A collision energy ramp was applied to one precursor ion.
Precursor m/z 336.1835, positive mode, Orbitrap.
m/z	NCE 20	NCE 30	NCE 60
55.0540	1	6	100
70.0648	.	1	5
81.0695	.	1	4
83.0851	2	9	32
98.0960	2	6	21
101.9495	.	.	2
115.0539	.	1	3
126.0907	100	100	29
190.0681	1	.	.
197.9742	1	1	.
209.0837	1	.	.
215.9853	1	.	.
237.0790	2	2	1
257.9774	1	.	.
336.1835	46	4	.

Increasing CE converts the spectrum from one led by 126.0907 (C7H12NO+) to one led by 55.0540 (C4H7+).
Adduct	[M+H]+
Fragments	126.0907 C7H12NO+, 98.0960 C6H12N+, 83.0851 C6H11+, 55.0540 C4H7+
Formula	C18H26ClN3O
Smiles	Cc1ccc(N2CCN(C(=O)N3CCCCCC3)CC2)cc1Cl
